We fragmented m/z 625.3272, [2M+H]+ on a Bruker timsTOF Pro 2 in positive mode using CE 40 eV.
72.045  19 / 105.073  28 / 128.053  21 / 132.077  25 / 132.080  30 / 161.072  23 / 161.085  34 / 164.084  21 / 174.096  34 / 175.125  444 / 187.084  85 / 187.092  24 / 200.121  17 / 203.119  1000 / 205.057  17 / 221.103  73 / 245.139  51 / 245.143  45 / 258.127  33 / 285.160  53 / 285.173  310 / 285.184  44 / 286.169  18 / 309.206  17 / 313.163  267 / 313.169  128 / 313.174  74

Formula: C17H20N4O2
Fragments: 285.173 C16H21N4O+; 203.119 C12H15N2O+; 175.125 C11H15N2+
Groups: lactam; tertiary amine; benzene ring; piperazine
Smiles: Cc1ccccc1C1C(=O)NCCN1Cc1noc(C2CC2)n1
